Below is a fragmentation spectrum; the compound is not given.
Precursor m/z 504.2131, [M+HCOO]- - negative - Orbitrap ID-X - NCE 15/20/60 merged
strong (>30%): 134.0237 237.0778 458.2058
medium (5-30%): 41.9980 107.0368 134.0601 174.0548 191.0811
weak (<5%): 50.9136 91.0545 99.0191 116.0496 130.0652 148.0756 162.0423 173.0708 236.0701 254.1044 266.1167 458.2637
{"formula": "C27H29N3O4", "smiles": "CCOc1ccc(NC(=O)C(Cc2ccccc2)NC(=O)CNC(=O)c2ccc(C)cc2)cc1"}
